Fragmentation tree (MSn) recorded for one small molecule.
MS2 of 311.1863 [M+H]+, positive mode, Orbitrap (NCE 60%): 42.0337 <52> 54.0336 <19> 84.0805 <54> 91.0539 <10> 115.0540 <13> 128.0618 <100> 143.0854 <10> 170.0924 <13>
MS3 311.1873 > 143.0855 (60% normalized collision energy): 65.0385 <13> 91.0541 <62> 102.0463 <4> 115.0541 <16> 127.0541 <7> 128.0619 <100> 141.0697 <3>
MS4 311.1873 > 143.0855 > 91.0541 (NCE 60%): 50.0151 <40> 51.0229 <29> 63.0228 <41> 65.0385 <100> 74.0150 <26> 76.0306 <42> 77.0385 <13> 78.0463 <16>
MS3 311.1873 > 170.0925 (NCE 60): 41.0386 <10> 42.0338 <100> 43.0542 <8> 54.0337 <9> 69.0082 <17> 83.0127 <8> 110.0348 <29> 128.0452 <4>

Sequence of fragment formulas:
C18H23N4O+ -(C7H12N4O)-> C11H11+ -(C4H4)-> C7H7+
Neutral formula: C18H22N4O. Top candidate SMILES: Cc1c(C(=O)N2CC=C(c3ccccc3)CC2)nnn1C(C)C.
